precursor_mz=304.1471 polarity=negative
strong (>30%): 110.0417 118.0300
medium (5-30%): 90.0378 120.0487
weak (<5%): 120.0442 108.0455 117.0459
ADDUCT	[M-H]-
FORMULA	C16H20FN3O2
SMILES	o1nc(C)c(C(CC)NCC(=O)Nc2ccccc2F)c1C
INSTRUMENT	Bruker timsTOF Pro 2
COLLISION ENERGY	60 eV
CCS	172.2
